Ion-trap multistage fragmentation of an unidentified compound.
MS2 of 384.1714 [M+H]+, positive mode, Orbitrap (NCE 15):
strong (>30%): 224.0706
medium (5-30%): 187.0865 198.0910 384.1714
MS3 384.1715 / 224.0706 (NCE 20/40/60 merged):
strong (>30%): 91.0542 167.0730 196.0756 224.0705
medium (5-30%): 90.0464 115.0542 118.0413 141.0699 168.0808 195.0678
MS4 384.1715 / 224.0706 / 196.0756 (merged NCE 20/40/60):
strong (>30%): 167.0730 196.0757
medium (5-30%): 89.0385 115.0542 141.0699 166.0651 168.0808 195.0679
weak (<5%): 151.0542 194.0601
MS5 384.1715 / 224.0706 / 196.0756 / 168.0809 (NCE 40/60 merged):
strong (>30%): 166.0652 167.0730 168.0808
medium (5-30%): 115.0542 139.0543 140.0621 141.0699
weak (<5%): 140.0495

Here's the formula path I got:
C24H22N3O2+, minus C10H12N2 gives C14H10NO2+, minus CO gives C13H10NO+, minus CO gives C12H10N+
FORMULA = C24H21N3O2
SMILES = c1cccc2c(CCNC(=O)c3cc4occc4n3Cc3ccccc3)c[nH]c12
